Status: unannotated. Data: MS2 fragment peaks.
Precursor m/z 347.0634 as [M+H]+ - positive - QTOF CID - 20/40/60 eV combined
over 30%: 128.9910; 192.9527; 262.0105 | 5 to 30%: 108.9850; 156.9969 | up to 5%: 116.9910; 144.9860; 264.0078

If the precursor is [M+H]+, then M = 347.0634 - 1.0073 = 346.0561 Da.
Accurate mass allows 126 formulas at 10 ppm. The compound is C14H16ClFN2O3S (+2.0 ppm, 7 rings plus double bonds).
Taking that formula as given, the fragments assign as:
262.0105 C10H10ClFNO2S+, loss of C4H7NO
192.9527 C6H3ClFO2S+, loss of C8H14N2O
Which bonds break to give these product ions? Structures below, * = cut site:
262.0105 *C1CCCN1S(=O)(=O)c1cc(Cl)ccc1F
192.9527 *S(=O)(=O)c1cc(Cl)ccc1F
Structure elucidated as c1cc(F)c(S(=O)(=O)N2CCCC2C(=O)NC2CC2)cc1Cl; its formula is C14H16ClFN2O3S.
